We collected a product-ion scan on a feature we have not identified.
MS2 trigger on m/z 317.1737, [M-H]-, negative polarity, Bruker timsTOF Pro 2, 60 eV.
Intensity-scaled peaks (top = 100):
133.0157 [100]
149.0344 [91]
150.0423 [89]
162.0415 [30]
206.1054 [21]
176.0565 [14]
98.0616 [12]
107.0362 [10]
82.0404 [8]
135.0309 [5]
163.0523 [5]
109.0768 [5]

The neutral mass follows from [M-H]- as 317.1737 + 1.0073 = 318.1810 Da.
Mass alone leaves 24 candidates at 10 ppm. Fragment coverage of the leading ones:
C15H22N6O2 +1.7 ppm, 100%
C15H30N2OS2 +3.2 ppm, 99%
C10H23ClN10 +4.4 ppm, 89%
C13H21F3N6 +9.4 ppm, 99%
Formula C15H22N6O2 matches the most product ion signal (+1.7 ppm, 8 rings plus double bonds).
Main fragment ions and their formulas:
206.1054 C9H12N5O-, loss of C6H9NO
176.0565 C7H6N5O-, loss of C8H15NO
162.0415 C6H4N5O-, loss of C9H17NO
150.0423 C5H4N5O-, loss of C10H17NO
135.0309 C5H3N4O-, loss of C10H18N2O
133.0157 C5HN4O-, loss of C10H20N2O
109.0768 C6H9N2-, loss of C9H12N4O2
107.0362 C4H3N4-, loss of C11H18N2O2
98.0616 C5H8NO-, loss of C10H13N5O
Likely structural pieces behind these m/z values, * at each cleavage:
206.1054 *N(*)c1nc2c(cnn2C(C)(C)C)c(=O)[nH]1
135.0309 *c1nc2c(cnn2*)c(=O)[nH]1
133.0157 *c1nc2c(cnn2*)c(=O)[nH]1
The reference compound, CC(C)(C)n1ncc2c(=O)[nH]c(N3CCCC(C(N)=O)C3)nc21, has the formula C15H22N6O2.
